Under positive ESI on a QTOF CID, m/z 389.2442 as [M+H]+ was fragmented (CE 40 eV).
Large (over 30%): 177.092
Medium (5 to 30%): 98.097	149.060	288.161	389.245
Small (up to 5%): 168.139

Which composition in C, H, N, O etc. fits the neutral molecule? C22H32N2O4. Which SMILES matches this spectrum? CC(C)(C(=O)NC1CCN(CC2CCOC2)CC1)c1ccc2c(c1)OCCO2.
